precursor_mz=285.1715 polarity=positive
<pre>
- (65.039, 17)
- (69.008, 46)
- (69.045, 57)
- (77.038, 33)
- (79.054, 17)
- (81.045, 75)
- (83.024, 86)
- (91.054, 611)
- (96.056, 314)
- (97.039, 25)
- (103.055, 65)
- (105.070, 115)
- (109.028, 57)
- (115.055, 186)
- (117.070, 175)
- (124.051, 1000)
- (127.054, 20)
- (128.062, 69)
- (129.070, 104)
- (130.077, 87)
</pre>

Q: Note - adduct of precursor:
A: [M+H]+
Q: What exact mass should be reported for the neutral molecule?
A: 284.1637
Q: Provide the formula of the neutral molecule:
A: C16H20N4O
Q: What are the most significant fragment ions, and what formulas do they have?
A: 124.051 C5H6N3O+, 117.070 C9H9+, 115.055 C9H7+, 96.056 C4H6N3+, 91.054 C7H7+
Q: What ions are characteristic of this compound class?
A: 91.054 = benzyl/tropylium
Q: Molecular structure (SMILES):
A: Cn1nccc1NC(=O)N1CCC(c2ccccc2)CC1
Q: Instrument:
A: Bruker timsTOF Pro 2
Q: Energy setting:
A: 60 eV
Q: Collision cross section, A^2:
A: 177.4
